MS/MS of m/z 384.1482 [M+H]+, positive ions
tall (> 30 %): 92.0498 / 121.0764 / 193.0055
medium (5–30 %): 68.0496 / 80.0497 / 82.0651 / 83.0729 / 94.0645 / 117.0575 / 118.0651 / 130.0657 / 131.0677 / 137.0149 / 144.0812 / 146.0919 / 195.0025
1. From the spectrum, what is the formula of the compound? C21H22ClN3O2
2. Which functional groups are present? amide; tertiary amine; benzene ring; pyridine; piperidine; furan; aryl chloride
3. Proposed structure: Clc1cccc2c(C)c(C(=O)NC3CCN(Cc4ccccn4)CC3)oc12
4. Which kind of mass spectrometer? Bruker timsTOF Pro 2
5. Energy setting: 60 eV
6. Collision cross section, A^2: 197.2
